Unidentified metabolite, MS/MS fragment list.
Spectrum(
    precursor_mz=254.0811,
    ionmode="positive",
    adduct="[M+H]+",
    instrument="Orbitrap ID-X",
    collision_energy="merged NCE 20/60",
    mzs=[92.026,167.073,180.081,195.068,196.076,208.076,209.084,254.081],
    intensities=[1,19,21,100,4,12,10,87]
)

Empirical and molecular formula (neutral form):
C15H11NO3
Which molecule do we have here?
Cridanimod
What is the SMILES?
O=C(O)Cn1c2ccccc2c(=O)c2ccccc21
